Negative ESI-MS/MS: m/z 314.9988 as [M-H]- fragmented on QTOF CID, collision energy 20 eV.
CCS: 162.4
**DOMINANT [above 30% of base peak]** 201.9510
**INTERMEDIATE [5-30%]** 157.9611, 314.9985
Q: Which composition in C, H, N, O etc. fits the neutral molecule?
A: C11H13BrN2O4
Q: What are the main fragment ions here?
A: 157.9611 C5H5BrN-
Q: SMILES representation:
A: Cn1cc(Br)cc1C(=O)N1CCOCC1C(=O)O
